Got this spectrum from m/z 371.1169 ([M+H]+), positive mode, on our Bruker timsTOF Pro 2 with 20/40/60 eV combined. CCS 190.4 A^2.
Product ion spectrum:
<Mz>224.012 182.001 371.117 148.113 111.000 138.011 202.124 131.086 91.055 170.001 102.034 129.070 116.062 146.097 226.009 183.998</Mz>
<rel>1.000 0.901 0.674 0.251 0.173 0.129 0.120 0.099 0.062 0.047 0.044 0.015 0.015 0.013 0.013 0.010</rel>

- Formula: C20H19ClN2O3
- Please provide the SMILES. CC1Cc2ccccc2CN1C(=O)CCn1c(=O)oc2cc(Cl)ccc21
